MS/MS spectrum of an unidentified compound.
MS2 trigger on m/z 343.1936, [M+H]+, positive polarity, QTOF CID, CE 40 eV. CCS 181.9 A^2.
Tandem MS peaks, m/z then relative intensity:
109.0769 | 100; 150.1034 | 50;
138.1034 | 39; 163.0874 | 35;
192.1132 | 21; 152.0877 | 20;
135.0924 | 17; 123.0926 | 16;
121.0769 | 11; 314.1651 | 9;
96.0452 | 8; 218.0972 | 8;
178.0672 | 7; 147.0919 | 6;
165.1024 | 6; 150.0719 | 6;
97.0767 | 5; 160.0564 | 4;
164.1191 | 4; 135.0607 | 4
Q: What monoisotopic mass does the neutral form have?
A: 342.1856
Q: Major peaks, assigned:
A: 314.1651 C18H21FN3O+; 192.1132 C10H14N3O+; 163.0874 C9H11N2O+; 152.0877 C9H11FN+; 96.0452 C5H6NO+
Q: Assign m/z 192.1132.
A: C10H14N3O+
Q: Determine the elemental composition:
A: C19H23FN4O
Q: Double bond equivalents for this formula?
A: 10
Q: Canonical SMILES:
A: Cc1c(C2CNCC2C(=O)N2CCc3ccc(F)cc3C2)cnn1C
